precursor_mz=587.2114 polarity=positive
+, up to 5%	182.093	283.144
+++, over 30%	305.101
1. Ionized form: [2M+Na]+
2. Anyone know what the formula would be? C15H14N4O2
3. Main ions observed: 305.101 C15H14N4NaO2+
4. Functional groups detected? amide, benzene ring, indole
5. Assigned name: N-[(5-cyclopropyl-1,3,4-oxadiazol-2-yl)methyl]-1H-indole-2-carboxamide
6. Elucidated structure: O=C(NCc1nnc(C2CC2)o1)c1cc2ccccc2[nH]1
7. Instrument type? Bruker timsTOF Pro 2
8. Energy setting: 40 eV
9. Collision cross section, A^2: 282.0
